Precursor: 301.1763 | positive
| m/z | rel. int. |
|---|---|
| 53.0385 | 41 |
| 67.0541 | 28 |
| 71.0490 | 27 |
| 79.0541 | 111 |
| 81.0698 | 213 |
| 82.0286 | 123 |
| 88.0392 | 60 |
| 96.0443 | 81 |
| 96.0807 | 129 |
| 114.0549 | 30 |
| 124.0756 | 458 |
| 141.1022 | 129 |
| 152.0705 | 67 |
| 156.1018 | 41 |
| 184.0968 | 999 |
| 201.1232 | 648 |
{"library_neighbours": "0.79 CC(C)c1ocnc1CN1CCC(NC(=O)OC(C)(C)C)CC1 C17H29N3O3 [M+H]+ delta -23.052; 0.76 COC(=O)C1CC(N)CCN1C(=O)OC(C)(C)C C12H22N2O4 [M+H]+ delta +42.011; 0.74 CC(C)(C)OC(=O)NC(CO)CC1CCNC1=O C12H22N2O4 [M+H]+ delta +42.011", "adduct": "[M+H]+", "candidate_formulas": "C20H22F2 (+0.2 ppm), C10H20F4N6 (+1.6 ppm), C14H24N2O5 (+1.7 ppm), C15H20N6O (-2.8 ppm), C9H25ClN6O3 (+4.5 ppm); 11 CHNOPSFCl formulas within 5 ppm", "formula": "C14H24N2O5", "fragments": "201.1232 C9H17N2O3+; 184.0968 C9H14NO3+; 141.1022 C7H13N2O+; 124.0756 C7H10NO+; 96.0807 C6H10N+; 82.0286 C4H4NO+; 81.0698 C6H9+; 79.0541 C6H7+", "rdbe": "4", "groups": "ester; lactam; methoxy; carbamate", "smiles": "COC(=O)C(CC1CCCNC1=O)NC(=O)OC(C)(C)C", "instrument": "Orbitrap ID-X, MSn scans merged into one pseudo-MS2", "collision_energy": "merged NCE 15/20/40/60"}
